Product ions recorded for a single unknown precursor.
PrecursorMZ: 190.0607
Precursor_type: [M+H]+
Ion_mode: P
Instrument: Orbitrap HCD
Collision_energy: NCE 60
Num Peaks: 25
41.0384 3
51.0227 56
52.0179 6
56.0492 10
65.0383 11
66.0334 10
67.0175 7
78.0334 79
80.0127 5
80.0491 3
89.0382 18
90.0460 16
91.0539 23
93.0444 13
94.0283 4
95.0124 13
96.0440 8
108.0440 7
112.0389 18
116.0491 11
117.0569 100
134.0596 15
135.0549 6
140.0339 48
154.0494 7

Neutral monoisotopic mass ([M+H]+): 190.0607 - 1.0073 = 189.0534 Da
Note: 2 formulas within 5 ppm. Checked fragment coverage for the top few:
C6H11ClF3N +1.1 ppm, 0%
C9H7N3O2 -2.1 ppm, 89%
In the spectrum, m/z 96.0440 is attributed to C5H6NO+ from C9H7N3O2, which C6H11ClF3N cannot reproduce.
Looks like C9H7N3O2 is the answer: fragments fit, -2.1 ppm, RDBE 8.
Explained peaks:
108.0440 C6H6NO+, loss of C3H2N2O
96.0440 C5H6NO+, loss of C4H2N2O
94.0283 C5H4NO+, loss of C4H4N2O
80.0491 C5H6N+, loss of C4H2N2O2
78.0334 C5H4N+, loss of C4H4N2O2
52.0179 C3H2N+, loss of C6H6N2O2
It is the C9H7N3O2 compound drawn as O=C(O)c1ccc(-n2cccn2)nc1.
